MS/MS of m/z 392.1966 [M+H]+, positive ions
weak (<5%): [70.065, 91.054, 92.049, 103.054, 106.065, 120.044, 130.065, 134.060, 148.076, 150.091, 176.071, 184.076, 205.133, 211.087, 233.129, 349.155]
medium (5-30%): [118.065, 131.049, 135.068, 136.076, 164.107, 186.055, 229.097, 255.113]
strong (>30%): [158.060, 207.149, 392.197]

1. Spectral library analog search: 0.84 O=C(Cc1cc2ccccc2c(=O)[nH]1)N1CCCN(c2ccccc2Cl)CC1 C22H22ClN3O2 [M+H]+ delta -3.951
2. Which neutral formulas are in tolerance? C23H25N3O3 (-0.7 ppm), C11H25F4N9S (+0.9 ppm), C12H28ClF2N7O3 (-4.3 ppm), C20H32ClF2NS (-4.8 ppm); 37 CHNOPSFCl formulas within 5 ppm
3. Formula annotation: C23H25N3O3
4. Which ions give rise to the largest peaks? 207.149 C12H19N2O+, 186.055 C11H8NO2+, 158.060 C10H8NO+
5. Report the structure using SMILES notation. c1(N2CCN(C(=O)Cc3cc4ccccc4c(=O)[nH]3)CC2)ccccc1OCC
6. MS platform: Orbitrap ID-X
7. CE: stepped or merged NCE 20/30/60
